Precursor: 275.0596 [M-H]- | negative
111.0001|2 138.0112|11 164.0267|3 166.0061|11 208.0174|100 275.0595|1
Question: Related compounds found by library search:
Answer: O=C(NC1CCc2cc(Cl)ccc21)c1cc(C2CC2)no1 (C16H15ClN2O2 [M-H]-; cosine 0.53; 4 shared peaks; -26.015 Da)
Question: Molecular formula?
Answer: C14H13ClN2O2
Question: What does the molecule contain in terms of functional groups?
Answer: amide, benzene ring, aryl chloride
Question: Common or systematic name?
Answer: N-[(4-chlorophenyl)methyl]-3-cyclopropyl-1,2-oxazole-4-carboxamide
Question: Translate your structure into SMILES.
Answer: O=C(NCc1ccc(Cl)cc1)c1conc1C1CC1
Question: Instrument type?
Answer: Bruker timsTOF Pro 2
Question: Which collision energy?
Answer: 20/40/60 eV combined
Question: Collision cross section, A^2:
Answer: 165.6
